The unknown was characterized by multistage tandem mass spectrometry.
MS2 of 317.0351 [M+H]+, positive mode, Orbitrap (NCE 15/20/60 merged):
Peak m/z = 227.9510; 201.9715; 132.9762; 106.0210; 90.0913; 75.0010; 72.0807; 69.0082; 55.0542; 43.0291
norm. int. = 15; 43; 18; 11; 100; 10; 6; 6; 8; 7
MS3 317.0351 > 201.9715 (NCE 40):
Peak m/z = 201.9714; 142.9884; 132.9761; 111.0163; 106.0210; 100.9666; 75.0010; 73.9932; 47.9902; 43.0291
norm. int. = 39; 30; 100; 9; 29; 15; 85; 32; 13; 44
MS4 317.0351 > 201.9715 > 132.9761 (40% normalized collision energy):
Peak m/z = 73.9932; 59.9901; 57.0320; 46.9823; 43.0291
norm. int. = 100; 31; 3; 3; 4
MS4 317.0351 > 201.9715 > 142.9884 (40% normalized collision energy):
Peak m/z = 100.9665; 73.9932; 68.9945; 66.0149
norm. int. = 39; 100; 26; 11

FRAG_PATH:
C8H12F3N4O2S2+ -(C5H9NO2)-> C3H3F3N3S2+ -(CF3)-> C2H3N3S2+
C8H12F3N4O2S2+ -(C5H9NO2)-> C3H3F3N3S2+ -(CHNS)-> C2H2F3N2S+
Write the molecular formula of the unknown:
C8H11F3N4O2S2
Molecular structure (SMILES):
CC(CO)CNC(=O)Nc1nnc(SC(F)(F)F)s1
